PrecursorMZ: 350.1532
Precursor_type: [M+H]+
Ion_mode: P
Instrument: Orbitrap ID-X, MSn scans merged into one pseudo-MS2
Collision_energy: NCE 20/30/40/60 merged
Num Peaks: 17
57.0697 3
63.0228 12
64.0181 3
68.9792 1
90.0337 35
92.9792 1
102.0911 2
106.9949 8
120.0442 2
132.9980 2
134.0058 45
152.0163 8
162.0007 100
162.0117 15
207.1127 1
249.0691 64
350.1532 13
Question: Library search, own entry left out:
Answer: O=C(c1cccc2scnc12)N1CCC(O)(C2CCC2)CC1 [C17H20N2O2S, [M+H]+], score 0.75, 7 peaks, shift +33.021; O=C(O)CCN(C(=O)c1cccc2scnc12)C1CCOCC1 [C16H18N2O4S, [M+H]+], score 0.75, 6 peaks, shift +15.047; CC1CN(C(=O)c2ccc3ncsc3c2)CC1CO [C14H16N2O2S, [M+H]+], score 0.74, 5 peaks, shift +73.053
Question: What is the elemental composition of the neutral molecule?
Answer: C17H23N3O3S
Question: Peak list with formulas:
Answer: 249.0691 C12H13N2O2S+; 162.0007 C8H4NOS+; 134.0058 C7H4NS+
Question: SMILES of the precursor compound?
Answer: C1COCCN1C(=O)c1ccc(NC(=S)NC(=O)C(C)(C)C)cc1
